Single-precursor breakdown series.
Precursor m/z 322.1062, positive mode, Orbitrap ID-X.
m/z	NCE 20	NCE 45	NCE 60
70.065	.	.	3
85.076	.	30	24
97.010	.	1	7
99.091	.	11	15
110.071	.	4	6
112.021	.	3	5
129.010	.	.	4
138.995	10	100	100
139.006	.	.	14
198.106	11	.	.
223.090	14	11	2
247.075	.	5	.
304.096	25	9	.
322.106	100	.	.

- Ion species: [M+H]+
- Note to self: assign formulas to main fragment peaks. 304.096 C14H15ClN5O+
- What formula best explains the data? C14H16ClN5O2
- Inferred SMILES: COc1nc(CNC(=O)c2ccccc2Cl)nc(N(C)C)n1
